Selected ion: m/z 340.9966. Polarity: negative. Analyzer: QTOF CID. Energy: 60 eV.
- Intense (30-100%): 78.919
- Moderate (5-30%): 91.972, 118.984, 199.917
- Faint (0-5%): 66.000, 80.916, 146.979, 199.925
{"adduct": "[M-H]-", "formula": "C13H15BrN2O2S", "precursor_ion": "C13H14BrN2O2S-", "rdbe": "7", "smiles": "CCC1CN(C(=O)c2cc3cc(Br)sc3[nH]2)CCO1", "name": "4-{2-bromo-6H-thieno[2,3-b]pyrrole-5-carbonyl}-2-ethylmorpholine"}
